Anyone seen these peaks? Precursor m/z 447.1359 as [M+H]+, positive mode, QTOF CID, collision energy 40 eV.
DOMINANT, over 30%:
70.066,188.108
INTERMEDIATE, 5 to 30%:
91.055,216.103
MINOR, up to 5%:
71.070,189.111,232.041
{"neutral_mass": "446.1276", "formula": "C22H24Cl2N4O2", "fragments": "188.108 C12H14NO+, 91.055 C7H7+, 70.066 C4H8N+", "smiles": "O=C(C1CCCN1C(=O)Cc1ccccc1)N1CCN(c2ncc(Cl)cc2Cl)CC1"}
